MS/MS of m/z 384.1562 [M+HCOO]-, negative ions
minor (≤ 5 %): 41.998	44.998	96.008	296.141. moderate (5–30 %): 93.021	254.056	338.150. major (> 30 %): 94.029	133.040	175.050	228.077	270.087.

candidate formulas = C19H21N3O3 (-0.9 ppm), C11H25N5O5S (+1.1 ppm), C14H22ClN7O (+1.7 ppm), C11H23ClFN7O2 (-1.7 ppm), C12H21N9OS (-2.9 ppm); 21 CHNOPSFCl formulas within 5 ppm
formula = C19H21N3O3
precursor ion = C20H22N3O5-
fragments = 270.087 C14H12N3O3-, 254.056 C13H8N3O3-, 228.077 C12H10N3O2-, 94.029 C5H4NO-, 93.021 C5H3NO-
smiles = CC(=O)Nc1cccc(NC(=O)c2ccnc(OC3CCCC3)c2)c1
instrument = Orbitrap ID-X
collision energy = NCE 60%
